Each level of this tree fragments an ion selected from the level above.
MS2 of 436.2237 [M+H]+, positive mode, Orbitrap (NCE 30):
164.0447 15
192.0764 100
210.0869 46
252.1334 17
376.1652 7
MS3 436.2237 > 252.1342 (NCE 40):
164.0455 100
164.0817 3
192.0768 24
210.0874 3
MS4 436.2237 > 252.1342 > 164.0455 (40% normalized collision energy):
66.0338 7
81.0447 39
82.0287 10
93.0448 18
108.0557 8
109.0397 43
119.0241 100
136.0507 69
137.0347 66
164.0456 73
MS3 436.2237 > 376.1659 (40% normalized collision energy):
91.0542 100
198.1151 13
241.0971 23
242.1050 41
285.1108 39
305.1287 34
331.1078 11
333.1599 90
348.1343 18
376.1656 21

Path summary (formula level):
C25H30N3O4+ -(C13H12O)-> C12H18N3O3+ -(C5H12O)-> C7H6N3O2+
C25H30N3O4+ -(C3H8O)-> C22H22N3O3+
1. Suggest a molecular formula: C25H29N3O4
2. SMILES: CC(C)OCCCN1CC2=C(C1=O)C(c1ccc(OCc3ccccc3)cc1)NC(=O)N2
3. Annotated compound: 4-(4-(benzyloxy)phenyl)-6-(3-isopropoxypropyl)-3,4,6,7-tetrahydro-1H-pyrrolo(3,4-d)pyrimidine-2,5-dione
